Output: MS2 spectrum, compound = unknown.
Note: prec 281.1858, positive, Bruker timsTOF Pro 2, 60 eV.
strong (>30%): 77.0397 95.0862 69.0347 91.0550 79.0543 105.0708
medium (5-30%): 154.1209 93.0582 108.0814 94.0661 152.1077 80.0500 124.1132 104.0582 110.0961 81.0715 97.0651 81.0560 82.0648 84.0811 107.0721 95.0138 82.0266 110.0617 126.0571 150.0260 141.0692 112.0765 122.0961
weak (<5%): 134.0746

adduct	[M+H]+
formula	C15H24N2O3
smiles	CNC(=O)C1(C(=O)N2CCC3(CCOCC3)C2C)CC1
